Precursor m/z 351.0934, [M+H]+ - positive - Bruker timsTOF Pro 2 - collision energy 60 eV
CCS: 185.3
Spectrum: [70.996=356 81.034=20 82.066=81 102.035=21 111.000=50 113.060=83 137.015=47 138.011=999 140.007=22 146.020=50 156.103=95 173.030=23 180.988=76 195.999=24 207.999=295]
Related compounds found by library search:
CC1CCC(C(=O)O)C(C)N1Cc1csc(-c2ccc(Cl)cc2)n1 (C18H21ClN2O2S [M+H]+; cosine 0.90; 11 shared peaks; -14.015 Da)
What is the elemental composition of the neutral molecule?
C17H19ClN2O2S
Precursor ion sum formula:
C17H20ClN2O2S+
Peak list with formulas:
207.999 C10H7ClNS+; 156.103 C8H14NO2+; 113.060 C6H9O2+
2D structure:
COC(=O)C1CCN(Cc2csc(-c3ccc(Cl)cc3)n2)CC1
